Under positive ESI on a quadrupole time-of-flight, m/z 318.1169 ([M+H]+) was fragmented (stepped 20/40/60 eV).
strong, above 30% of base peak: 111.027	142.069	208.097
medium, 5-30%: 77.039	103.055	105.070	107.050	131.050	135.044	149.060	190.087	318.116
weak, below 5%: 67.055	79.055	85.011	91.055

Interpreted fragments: 208.097 C11H14NO3+; 149.060 C9H9O2+; 142.069 C7H12NS+; 131.050 C9H7O+; 111.027 C6H7S+. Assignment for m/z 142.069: C7H12NS+. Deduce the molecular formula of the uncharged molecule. C17H19NO3S. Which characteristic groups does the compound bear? carboxylic acid; amide; benzene ring; thiophene. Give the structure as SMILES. CN(CCc1cccs1)C(=O)CCc1ccc(C(=O)O)cc1. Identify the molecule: 4-(2-{methyl[2-(thiophen-2-yl)ethyl]carbamoyl}ethyl)benzoic acid.
